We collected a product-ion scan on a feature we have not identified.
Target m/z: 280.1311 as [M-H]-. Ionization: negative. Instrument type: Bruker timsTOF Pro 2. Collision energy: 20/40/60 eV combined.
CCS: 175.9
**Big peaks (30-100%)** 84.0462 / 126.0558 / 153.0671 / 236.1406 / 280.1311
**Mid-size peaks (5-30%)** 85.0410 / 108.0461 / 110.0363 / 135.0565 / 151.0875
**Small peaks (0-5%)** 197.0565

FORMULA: C13H19N3O4
SMILES: C(=O)(NC(C)c1nc(C(C)(C)C)no1)C1(C(=O)O)CC1
